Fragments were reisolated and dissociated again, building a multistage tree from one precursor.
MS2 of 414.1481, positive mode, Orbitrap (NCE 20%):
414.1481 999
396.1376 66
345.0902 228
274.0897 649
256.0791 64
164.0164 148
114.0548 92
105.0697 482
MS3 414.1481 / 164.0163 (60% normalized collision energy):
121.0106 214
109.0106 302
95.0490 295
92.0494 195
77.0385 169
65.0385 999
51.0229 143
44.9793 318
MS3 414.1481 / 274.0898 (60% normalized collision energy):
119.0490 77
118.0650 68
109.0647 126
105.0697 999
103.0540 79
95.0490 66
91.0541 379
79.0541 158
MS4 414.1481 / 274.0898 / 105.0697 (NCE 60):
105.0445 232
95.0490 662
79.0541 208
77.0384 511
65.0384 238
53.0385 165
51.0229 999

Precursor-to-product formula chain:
C21H24N3O4S+, minus C13H18N2O3 gives C8H6NOS+
C21H24N3O4S+, minus C6H8N2O2 gives C15H16NO2S+, minus C7H7NO2S gives C8H9+
Question: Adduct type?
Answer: [M+H]+
Question: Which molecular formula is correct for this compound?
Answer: C21H23N3O4S
Question: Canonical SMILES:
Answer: Cc1cccc(CN2N=C(C(=O)N3CCOCC3)S(=O)(=O)c3ccc(C)cc32)c1
